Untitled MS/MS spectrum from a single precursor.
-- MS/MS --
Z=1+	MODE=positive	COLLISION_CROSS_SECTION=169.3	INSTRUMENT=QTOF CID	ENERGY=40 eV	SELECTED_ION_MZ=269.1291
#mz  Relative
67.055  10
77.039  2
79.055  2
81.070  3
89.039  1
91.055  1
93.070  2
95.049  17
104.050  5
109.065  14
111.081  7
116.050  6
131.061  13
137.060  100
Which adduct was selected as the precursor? [M+H]+. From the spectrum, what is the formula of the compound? C16H16N2O2. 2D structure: Cc1oc(C)c(C(=O)Nc2ccc(CC#N)cc2)c1C.
